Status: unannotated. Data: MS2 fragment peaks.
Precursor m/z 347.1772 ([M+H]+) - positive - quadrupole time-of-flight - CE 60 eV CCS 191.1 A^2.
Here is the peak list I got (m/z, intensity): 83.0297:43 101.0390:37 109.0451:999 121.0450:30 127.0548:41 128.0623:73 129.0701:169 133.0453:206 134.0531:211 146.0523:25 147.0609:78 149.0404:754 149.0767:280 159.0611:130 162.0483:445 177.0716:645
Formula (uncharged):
C19H23FN2O3
Top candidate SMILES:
Cc1c(C(C)NC(=O)CCCNC(=O)C2CC2)oc2ccc(F)cc12
